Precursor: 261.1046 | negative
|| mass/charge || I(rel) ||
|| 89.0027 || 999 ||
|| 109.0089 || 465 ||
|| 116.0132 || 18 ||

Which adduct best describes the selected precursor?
[M-H]-
Formula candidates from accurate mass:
C14H15FN2O2 (+0.5 ppm), C6H17ClF2N6O (-0.6 ppm), C17H14N2O (+4.8 ppm), C7H12F2N8O (+6.3 ppm), C12H14F4N2 (+9.8 ppm); 18 CHNOPSFCl formulas within 10 ppm
Q: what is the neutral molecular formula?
C14H15FN2O2
From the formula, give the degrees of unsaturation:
8
SMILES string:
O=c1c2c(F)ccc(O)c2cnn1C1CCCCC1
Instrument:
Bruker timsTOF Pro 2
CE:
60 eV
CCS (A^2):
170.5
